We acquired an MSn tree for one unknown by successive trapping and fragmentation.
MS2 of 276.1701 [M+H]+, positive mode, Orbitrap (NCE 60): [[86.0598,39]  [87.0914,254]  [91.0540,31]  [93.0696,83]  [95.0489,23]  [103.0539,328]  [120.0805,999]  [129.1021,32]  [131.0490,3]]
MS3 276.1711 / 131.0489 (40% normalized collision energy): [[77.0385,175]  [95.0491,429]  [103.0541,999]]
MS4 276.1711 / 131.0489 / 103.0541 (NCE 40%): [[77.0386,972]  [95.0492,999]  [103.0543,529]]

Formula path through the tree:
C15H22N3O2+, minus C6H15N3O gives C9H7O+, minus CO gives C8H7+
FORMULA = C15H21N3O2
SMILES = CC(=O)N1CCN(C(=O)C(N)Cc2ccccc2)CC1
